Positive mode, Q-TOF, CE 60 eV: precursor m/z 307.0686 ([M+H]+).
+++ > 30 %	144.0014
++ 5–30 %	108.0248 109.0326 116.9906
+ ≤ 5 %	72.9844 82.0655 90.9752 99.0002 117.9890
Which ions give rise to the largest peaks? 144.0014 C6H4ClFN+, 109.0326 C3H9O2S+, 108.0248 C6H3FN+
Give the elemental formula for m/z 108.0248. C6H3FN+
For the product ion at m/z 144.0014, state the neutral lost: C6H13NO2S
Empirical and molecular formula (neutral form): C12H16ClFN2O2S
Calc. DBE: 5
Detected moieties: tertiary amine, pyridine, piperidine, aryl fluoride, aryl chloride
Identify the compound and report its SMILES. CS(=O)(=O)C1CCCN(Cc2c(Cl)ccnc2F)C1
